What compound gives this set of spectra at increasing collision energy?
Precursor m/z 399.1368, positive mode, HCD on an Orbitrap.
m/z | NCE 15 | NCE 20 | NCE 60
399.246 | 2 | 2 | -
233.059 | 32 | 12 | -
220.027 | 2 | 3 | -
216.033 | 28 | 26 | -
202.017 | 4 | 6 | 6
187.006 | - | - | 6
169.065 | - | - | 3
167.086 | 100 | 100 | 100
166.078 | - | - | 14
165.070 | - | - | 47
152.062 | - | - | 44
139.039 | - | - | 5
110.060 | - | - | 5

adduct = [M+H]+
fragments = 216.033 C8H10NO4S+, 167.086 C13H11+, 166.078 C13H10+, 165.070 C13H9+, 152.062 C12H8+
formula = C21H22N2O4S
smiles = Cc1oc(C)c(S(N)(=O)=O)c1C(=O)N(C)Cc1ccccc1-c1ccccc1
